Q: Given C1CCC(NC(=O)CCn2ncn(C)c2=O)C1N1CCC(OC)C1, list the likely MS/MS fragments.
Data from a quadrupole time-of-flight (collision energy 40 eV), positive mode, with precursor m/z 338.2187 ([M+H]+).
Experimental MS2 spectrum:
#peak_mz, relative abundance (%), annotation
72.046, 6, C3H6NO+
84.082, 16, C5H10N+
100.052, 4, C3H6N3O+
138.092, 100, C8H12NO+
154.062, 4, C6H8N3O2+
168.139, 4, C10H18NO+
237.135, 2, C11H17N4O2+
CCS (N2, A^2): 175.9
